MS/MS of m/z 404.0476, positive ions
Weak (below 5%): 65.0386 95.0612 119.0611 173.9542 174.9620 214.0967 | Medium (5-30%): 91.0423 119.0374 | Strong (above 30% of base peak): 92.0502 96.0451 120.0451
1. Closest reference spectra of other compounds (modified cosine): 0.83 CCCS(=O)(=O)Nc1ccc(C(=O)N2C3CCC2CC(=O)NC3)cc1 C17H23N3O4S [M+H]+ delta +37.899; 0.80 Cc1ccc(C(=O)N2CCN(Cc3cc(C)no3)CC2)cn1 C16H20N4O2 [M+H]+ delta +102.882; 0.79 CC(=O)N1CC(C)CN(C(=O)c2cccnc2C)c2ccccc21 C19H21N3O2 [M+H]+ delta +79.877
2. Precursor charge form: [M+H]+
3. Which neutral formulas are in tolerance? C11H19ClF4NO4PS (+1.5 ppm), C18H14ClN3O4S (+2.4 ppm), C8H18Cl2F2N5O5P (+3.1 ppm), C10H16Cl2F5N5S (-5.1 ppm), C20H15Cl2NO4 (+6.2 ppm); 223 CHNOPSFCl formulas within 10 ppm
4. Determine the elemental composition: C18H14ClN3O4S
5. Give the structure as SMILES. C(=O)(Nc1ccncc1)c1cccc(NS(=O)(=O)c2cccc(Cl)c2O)c1
6. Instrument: Bruker timsTOF Pro 2
7. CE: 60 eV
8. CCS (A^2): 186.5
